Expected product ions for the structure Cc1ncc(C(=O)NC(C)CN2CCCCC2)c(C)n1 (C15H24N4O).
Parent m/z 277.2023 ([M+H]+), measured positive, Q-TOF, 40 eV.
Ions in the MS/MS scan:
mz & Abundance (%) \\
80.050 & 4 \\
107.061 & 15 \\
126.128 & 7 \\
135.056 & 100 \\
192.114 & 53 \\
